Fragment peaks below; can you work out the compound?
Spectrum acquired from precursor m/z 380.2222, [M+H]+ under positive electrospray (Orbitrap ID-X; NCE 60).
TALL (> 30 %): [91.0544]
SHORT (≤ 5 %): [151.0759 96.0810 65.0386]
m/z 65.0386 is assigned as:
C5H5+
Product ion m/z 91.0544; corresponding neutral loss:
C17H23NO3
Elemental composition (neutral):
C24H29NO3
What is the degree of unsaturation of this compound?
11
Into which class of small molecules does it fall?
Organoheterocyclic compounds > Piperidines > Benzylpiperidines
Annotation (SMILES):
COc1cc2c(cc1OC)C(=O)C(CC1CCN(Cc3ccccc3)CC1)C2
What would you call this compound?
donepezil
